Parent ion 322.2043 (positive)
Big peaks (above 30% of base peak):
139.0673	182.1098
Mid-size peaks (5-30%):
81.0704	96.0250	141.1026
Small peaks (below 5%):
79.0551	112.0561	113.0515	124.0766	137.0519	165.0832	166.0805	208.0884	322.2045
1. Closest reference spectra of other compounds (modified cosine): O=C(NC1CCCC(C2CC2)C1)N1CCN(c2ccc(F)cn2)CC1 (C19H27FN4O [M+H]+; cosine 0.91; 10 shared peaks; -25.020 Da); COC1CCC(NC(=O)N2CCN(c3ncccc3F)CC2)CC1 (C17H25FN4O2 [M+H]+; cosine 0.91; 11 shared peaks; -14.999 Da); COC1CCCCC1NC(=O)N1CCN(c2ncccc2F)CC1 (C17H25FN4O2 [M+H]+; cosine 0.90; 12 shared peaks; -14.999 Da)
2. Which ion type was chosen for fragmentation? [M+H]+
3. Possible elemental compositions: C16H24FN5O (+1.7 ppm), C16H32FNS2 (+3.1 ppm), C11H24F5N5 (+5.7 ppm), C17H33Cl2N (-6.2 ppm); 15 CHNOPSFCl formulas within 10 ppm
4. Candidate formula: C16H24FN5O
5. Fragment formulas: 182.1098 C9H13FN3+; 165.0832 C9H10FN2+; 141.1026 C7H13N2O+; 139.0673 C7H8FN2+; 137.0519 C7H6FN2+; 96.0250 C5H3FN+; 81.0704 C6H9+
6. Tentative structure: NCC1CCC(NC(=O)N2CCN(c3ccc(F)cn3)CC2)C1
7. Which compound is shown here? N-[3-(aminomethyl)cyclopentyl]-4-(5-fluoropyridin-2-yl)piperazine-1-carboxamide
8. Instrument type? Bruker timsTOF Pro 2
9. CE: stepped 20/40/60 eV
10. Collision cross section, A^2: 182.4
